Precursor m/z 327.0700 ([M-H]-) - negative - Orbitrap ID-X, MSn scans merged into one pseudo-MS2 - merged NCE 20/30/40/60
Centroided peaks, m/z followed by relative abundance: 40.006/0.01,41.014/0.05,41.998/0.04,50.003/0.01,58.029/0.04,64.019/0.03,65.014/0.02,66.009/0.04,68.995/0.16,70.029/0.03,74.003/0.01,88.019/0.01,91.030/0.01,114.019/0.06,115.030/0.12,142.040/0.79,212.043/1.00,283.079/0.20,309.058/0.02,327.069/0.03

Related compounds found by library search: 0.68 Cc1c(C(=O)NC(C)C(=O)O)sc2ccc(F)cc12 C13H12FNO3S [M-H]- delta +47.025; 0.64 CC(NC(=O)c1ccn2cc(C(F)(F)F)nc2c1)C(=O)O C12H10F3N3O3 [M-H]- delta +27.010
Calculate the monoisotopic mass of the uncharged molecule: 328.0783
Possible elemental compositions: C10H15ClF6N2O (-1.3 ppm), C11H22ClN2O3PS (-1.4 ppm), C21H13ClN2 (+1.7 ppm), C9H16F4O8 (-2.6 ppm), C13H11F3N4O3 (-3.2 ppm); 45 CHNOPSFCl formulas within 5 ppm
Which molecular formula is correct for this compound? C13H11F3N4O3
Proposed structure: NC(=O)CC(Nc1nc(C(F)(F)F)nc2ccccc12)C(=O)O
